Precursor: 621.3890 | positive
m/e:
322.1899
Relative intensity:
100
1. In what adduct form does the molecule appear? [2M+Na]+
2. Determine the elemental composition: C18H25N3O
3. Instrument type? Bruker timsTOF Pro 2
4. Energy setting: 20 eV
5. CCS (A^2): 241.9
